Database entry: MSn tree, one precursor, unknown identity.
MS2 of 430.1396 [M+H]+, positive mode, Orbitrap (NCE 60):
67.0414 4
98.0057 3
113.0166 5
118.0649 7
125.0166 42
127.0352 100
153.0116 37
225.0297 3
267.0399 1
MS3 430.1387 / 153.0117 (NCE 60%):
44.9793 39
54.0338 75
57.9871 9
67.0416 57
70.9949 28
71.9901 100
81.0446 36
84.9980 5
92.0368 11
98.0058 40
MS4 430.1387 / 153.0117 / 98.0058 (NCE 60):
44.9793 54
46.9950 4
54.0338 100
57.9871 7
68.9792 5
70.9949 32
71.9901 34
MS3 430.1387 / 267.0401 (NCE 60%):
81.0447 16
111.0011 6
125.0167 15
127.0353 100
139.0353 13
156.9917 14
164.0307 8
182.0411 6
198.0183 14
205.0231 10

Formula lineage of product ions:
C22H22F2N3O2S+, minus C16H17F2NO gives C6H5N2OS+, minus C2HNO gives C4H4NS+
C22H22F2N3O2S+, minus C10H13NO gives C12H9F2N2OS+
{"formula": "C22H21F2N3O2S", "smiles": "O=C(CSc1ncc(CO)n1Cc1c(F)cccc1F)N1CCCc2ccccc21"}
